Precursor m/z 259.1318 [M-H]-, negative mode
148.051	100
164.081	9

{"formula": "C12H16N6O", "fragments": "164.081 C8H10N3O-, 148.051 C7H6N3O-", "name": "3-amino-N-(3-tert-butyl-1H-pyrazol-5-yl)pyrazine-2-carboxamide", "smiles": "CC(C)(C)c1cc(NC(=O)c2nccnc2N)[nH]n1", "instrument": "Bruker timsTOF Pro 2", "collision_energy": "60 eV", "ccs": "165.5"}
